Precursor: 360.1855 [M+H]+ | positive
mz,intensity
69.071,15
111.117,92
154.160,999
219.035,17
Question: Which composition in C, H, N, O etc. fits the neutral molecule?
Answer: C18H25N5OS
Question: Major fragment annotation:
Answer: 154.160 C10H20N+, 111.117 C8H15+
Question: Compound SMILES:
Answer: CN(Cc1nnc2n(C)c(=O)c3sccc3n12)C1CCC(C)(C)CC1
Question: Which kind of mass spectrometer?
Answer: Bruker timsTOF Pro 2
Question: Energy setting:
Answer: 40 eV
Question: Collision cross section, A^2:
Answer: 191.9
